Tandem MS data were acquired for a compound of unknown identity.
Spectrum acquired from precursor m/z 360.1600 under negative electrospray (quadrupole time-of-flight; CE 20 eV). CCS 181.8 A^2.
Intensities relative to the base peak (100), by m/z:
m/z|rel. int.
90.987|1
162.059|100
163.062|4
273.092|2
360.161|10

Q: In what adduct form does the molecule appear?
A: [M-H]-
Q: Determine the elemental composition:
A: C15H27N3O5S
Q: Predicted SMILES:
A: CCC(NC(=O)N1CCS(=O)(=O)CCC1C)C(=O)N1CCOCC1
